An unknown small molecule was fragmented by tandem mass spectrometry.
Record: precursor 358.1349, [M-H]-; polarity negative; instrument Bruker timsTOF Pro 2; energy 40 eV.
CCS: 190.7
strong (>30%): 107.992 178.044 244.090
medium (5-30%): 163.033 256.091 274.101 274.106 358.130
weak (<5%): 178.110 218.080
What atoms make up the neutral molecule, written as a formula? C17H21N5O2S
Molecular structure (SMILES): CCc1nc(NC(c2nc(C)no2)C2CCOCC2)c2ccsc2n1
